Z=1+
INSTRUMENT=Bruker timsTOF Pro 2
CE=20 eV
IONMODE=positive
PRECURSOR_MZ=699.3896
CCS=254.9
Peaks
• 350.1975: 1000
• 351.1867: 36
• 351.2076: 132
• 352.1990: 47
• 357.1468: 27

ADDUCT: [2M+H]+
FORMULA: C20H23N5O
FRAGMENTS: 350.1975 C20H24N5O+
